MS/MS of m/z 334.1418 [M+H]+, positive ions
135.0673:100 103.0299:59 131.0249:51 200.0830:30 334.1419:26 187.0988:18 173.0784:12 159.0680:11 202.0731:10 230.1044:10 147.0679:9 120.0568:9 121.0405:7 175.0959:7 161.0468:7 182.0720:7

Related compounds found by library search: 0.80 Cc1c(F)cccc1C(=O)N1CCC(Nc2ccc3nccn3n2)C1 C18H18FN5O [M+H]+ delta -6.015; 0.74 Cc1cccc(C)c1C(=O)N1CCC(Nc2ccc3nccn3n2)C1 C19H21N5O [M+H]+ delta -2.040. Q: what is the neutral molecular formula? C17H15N7O. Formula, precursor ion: C17H16N7O+. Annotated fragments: 135.0673 C6H7N4+, 131.0249 C7H3N2O+, 103.0299 C6H3N2+. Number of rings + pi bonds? 14. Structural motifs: amide, nitrile, pyridine, pyrrolidine, imidazole. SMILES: N#Cc1ccc(C(=O)N2CCC(Nc3ccc4nccn4n3)C2)nc1. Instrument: Bruker timsTOF Pro 2. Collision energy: 40 eV. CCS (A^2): 187.7.
